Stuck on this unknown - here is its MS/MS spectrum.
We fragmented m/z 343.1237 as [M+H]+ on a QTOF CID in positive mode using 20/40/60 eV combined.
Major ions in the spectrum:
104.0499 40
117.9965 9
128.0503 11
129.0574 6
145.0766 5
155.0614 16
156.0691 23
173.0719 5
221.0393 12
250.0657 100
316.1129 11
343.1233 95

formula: C17H18N4O2S
groups: nitrile; sulfonamide; benzene ring; pyrimidine
smiles: c1(-c2ncc(S(=O)(=O)N(C)C(C)(C#N)C3CC3)cn2)ccccc1
